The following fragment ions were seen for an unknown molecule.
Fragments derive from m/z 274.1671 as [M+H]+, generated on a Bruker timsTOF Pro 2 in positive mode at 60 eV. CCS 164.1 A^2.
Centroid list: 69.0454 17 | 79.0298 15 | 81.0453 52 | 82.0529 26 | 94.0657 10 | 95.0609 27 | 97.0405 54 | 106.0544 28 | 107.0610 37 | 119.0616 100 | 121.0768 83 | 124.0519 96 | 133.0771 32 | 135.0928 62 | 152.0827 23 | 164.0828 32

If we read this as [M+H]+, the neutral should be 274.1671 - 1.0073 = 273.1598 Da.
10 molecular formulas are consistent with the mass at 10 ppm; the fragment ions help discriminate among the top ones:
C11H20FN5O2 -1.0 ppm, 76%
C12H24N3O2P -2.9 ppm, 76%
C14H19N5O +3.2 ppm, 96%
C11H23N5OS -9.2 ppm, 72%
Selected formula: C14H19N5O (error +3.2 ppm, RDBE 8).
How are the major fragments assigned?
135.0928 C8H11N2+, loss of C6H9N3O
124.0519 C5H6N3O+, loss of C9H14N2
121.0768 C7H9N2+, loss of C7H11N3O
119.0616 C7H7N2+, loss of C7H13N3O
107.0610 C6H7N2+, loss of C8H13N3O
97.0405 C4H5N2O+, loss of C10H15N3
81.0453 C4H5N2+, loss of C10H15N3O
Fragmentation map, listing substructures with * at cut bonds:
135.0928 *CC1CCc2nccn2C1
121.0768 *C1CCc2nccn2C1
119.0616 *C1CCc2nccn2C1
107.0610 *CCc1nccn1C*
All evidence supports C14H19N5O with the connectivity CCn1ccnc(NCC2CCc3nccn3C2)c1=O.
